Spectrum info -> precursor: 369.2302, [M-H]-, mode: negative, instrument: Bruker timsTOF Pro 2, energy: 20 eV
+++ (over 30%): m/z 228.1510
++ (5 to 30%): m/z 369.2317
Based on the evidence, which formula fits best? C21H30N4O2. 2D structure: Cc1ccccc1-n1nc(C(C)(C)C)cc1NC(=O)NCC1CCC(O)C1.
